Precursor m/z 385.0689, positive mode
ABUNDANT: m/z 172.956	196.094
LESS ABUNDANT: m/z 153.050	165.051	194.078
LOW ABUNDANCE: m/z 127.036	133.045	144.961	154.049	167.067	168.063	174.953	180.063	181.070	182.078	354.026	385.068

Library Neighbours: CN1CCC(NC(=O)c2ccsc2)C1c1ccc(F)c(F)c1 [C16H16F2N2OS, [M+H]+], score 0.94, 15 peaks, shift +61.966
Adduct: [M+H]+
Formula: C18H16Cl2F2N2O
Precursor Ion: C18H17Cl2F2N2O+
Groups: amide; tertiary amine; benzene ring; pyrrolidine; aryl fluoride; aryl chloride
Smiles: CN1CCC(NC(=O)c2ccc(Cl)cc2Cl)C1c1ccc(F)c(F)c1
Instrument: Bruker timsTOF Pro 2
Collision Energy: 40 eV
Ccs: 189.8
